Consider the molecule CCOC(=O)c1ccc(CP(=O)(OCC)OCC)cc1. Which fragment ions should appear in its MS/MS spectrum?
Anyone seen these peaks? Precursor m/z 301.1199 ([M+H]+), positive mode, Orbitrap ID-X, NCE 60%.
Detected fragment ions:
91.0543/63 "C7H7+", 107.0494/39 "C7H7O+", 117.0703/4 "C9H9+", 118.0417/8 "C8H6O+", 119.0858/12 "C9H11+", 135.0444/99 "C8H7O2+", 163.0760/12 "C10H11O2+", 173.0369/5, 181.0057/35, 199.0164/100, 217.0273/8
